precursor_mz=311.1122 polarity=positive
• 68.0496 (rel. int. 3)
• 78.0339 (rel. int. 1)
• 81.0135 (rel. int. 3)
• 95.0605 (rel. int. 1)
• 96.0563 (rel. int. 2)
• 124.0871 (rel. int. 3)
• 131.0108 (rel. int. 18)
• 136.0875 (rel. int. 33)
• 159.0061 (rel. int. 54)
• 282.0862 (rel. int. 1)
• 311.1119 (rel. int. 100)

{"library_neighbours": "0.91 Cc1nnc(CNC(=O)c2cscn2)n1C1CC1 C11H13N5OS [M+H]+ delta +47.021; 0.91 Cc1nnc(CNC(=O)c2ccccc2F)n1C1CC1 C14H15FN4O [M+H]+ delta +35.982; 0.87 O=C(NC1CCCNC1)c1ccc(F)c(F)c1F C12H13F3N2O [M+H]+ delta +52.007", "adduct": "[M+H]+", "neutral_mass": "310.1041", "candidate_formulas": "C14H13F3N4O (+2.5 ppm), C13H17F3O5 (+6.8 ppm), C10H20Cl2N6O (-8.5 ppm); 47 CHNOPSFCl formulas within 10 ppm", "formula": "C14H13F3N4O", "smiles": "n1(C2CC2)c(C)nnc1CNC(=O)c1cc(F)c(F)cc1F", "name": "N-[(4-cyclopropyl-5-methyl-4H-1,2,4-triazol-3-yl)methyl]-2,4,5-trifluorobenzamide", "instrument": "Bruker timsTOF Pro 2", "collision_energy": "stepped 20/40/60 eV", "ccs": "167.4"}
